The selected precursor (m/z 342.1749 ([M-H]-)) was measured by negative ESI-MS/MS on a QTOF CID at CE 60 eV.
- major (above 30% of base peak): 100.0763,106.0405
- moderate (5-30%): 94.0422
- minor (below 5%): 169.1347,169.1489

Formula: C15H23F2N5O2
Fragments: 169.1347 C9H17N2O-, 106.0405 C5H4N3-, 100.0763 C5H10NO-
Groups: amide, urea, piperazine, imidazole
Smiles: CC(C)(C)C(=O)N1CCN(C(=O)NCc2nccn2C(F)F)CC1
